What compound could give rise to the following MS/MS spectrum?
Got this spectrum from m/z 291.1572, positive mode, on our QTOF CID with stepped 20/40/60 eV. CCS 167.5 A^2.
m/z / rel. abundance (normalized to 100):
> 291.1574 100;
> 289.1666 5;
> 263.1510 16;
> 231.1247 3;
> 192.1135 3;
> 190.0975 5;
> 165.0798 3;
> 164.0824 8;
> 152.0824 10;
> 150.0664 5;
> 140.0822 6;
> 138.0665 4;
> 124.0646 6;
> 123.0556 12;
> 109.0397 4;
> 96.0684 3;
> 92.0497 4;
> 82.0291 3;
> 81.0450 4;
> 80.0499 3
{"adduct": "[M+H]+", "formula": "C13H18N6O2", "smiles": "COc1nc(C)cc(N2CC(OC)C(c3c[nH]nn3)C2)n1"}
